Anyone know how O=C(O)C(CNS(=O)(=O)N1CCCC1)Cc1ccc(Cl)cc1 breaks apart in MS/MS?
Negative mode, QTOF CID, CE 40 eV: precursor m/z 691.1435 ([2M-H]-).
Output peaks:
TALL, above 30% of base peak: 273.995 [C10H9ClNO4S-]
MEDIUM, 5-30%: 149.041
SHORT, below 5%: 274.994
